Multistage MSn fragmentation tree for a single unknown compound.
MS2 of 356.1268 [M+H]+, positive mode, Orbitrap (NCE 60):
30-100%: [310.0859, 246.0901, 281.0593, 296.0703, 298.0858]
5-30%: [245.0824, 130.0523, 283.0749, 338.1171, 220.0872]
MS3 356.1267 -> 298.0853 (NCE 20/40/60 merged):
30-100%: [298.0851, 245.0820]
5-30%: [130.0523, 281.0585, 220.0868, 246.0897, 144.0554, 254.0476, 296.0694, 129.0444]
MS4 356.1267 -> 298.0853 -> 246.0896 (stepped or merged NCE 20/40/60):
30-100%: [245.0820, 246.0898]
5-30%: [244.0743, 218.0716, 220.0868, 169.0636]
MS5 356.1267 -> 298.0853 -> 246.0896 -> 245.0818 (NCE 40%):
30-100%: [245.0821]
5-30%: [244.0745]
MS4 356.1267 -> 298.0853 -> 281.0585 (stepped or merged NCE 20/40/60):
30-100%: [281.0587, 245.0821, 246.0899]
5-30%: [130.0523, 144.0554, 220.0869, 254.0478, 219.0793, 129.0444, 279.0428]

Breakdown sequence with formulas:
C18H19ClN5O+ -(C3H6O)-> C15H13ClN5+ -(ClH3N)-> C15H10N4+ -(H)-> C15H9N4+
C18H19ClN5O+ -(C3H6O)-> C15H13ClN5+ -(H3N)-> C15H10ClN4+
Formula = C18H18ClN5O
Class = Aniline and substituted anilines
Smiles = OCCCNc1cc(-c2ccnc(Nc3cccc(Cl)c3)n2)ccn1
